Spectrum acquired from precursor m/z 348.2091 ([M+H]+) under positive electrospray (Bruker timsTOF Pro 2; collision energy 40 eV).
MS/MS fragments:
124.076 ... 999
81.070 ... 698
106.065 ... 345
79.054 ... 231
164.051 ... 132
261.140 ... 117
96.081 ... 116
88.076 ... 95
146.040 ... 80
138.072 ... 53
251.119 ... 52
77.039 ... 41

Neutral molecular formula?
C19H26FN3O2
Present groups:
tertiary amine, urea, benzene ring, piperidine, morpholine, aryl fluoride
Suggested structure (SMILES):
O=C(NCC(c1ccccc1F)N1CCOCC1)N1CCC2CC2C1
